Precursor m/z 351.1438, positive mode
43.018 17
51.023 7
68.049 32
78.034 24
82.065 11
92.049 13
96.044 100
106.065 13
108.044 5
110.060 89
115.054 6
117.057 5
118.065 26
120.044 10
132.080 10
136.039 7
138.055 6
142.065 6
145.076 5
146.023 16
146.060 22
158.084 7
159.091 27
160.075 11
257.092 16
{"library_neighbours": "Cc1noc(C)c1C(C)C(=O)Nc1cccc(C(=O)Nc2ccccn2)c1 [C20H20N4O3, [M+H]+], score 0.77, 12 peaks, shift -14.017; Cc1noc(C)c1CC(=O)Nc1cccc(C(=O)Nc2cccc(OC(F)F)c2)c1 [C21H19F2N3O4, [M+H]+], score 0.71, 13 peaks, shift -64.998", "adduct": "[M+H]+", "neutral_mass": "350.1379", "formula": "C19H18N4O3", "fragments": "110.060 C6H8NO+; 96.044 C5H6NO+; 68.049 C4H6N+", "groups": "amide, benzene ring, pyridine", "smiles": "Cc1noc(C)c1CC(=O)Nc1cccc(C(=O)Nc2ccccn2)c1", "instrument": "Orbitrap ID-X", "collision_energy": "NCE 60%"}
